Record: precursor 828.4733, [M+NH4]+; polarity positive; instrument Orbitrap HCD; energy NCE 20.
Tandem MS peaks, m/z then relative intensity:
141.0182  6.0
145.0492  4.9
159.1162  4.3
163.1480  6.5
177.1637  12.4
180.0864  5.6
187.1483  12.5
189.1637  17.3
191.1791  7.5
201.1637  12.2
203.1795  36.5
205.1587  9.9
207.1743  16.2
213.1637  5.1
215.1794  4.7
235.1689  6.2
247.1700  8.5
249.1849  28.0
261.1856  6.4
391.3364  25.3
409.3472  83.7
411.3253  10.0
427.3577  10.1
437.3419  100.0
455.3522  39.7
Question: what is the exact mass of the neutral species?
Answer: 810.4402
Question: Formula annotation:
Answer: C42H66O15
Question: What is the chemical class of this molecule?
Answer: Lipids and lipid-like molecules > Prenol lipids > Terpene glycosides
Question: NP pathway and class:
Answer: Terpenoids > Triterpenoids
Question: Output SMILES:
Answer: CC1(C)CCC2(C(=O)OC3OC(CO)C(O)C(O)C3O)CCC3(C)C(=CCC4C5(C)CC(O)C(OC6OC(C(=O)O)C(O)C(O)C6O)C(C)(C)C5CCC43C)C2C1
Question: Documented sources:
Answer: Galium rivale
